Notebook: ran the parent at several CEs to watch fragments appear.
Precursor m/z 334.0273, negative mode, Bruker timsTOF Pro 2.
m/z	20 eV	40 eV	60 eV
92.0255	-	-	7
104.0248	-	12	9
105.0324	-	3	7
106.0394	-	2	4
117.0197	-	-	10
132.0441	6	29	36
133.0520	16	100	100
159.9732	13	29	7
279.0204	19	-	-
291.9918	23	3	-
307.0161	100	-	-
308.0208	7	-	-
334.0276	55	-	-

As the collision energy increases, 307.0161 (C13H9Cl2N4O-) gives way to 133.0520 (C6H5N4-) as the dominant ion.
1. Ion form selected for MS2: [M-H]-
2. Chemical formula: C14H11Cl2N5O
3. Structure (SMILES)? CN(CC(=O)Nc1ccc(Cl)c(Cl)c1)c1nccnc1C#N
